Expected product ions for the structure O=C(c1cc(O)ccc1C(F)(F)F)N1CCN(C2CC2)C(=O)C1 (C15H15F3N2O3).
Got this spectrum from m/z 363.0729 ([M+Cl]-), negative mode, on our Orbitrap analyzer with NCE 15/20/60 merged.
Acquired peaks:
TALL [30-100%]: 327.0961 | MEDIUM [5-30%]: 139.0195 119.0133 | SHORT [0-5%]: 287.0833 161.0214 141.0152 121.0090 41.9981
